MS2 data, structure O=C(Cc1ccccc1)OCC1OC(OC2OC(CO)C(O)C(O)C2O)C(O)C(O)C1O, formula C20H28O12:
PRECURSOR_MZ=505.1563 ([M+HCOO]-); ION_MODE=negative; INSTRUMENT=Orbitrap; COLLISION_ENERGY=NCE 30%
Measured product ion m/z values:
large (>30%): 91.0549 [C7H7-] 135.0448 [C8H7O2-] 341.1064 [C12H21O11-] 323.0963 [C12H19O10-]. medium (5-30%): 101.0241 [C4H5O3-] 87.0084 [C3H3O3-] 179.0556 [C6H11O6-] 89.0241 [C3H5O3-] 143.0345 [C6H7O4-] 119.0346 [C4H7O4-] 161.0451 [C6H9O5-] 59.0135 [C2H3O2-] 113.0241 [C5H5O3-]. small (<5%): 71.0135 [C3H3O2-] 44.9978 [CHO2-].
